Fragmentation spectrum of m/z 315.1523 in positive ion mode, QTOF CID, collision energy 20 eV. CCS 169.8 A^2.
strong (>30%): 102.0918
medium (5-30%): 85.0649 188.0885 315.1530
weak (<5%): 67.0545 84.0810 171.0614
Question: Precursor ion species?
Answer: [M+H]+
Question: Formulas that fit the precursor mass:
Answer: C18H22N2OS (-0.8 ppm), C15H20F2N2O3 (+2.6 ppm), C11H19FN8S (+4.1 ppm); 39 CHNOPSFCl formulas within 10 ppm
Question: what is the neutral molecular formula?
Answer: C15H20F2N2O3
Question: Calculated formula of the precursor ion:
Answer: C15H21F2N2O3+
Question: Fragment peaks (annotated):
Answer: 188.0885 C9H12F2NO+; 102.0918 C5H12NO+; 85.0649 C5H9O+
Question: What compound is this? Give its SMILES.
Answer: CC(COc1ccc(F)cc1F)NC(=O)NCC1CCCO1
